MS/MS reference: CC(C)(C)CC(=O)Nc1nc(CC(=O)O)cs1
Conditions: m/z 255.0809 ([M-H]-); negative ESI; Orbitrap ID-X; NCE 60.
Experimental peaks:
m/z  int
41.014  16
57.975  2
113.017  11
139.087  100
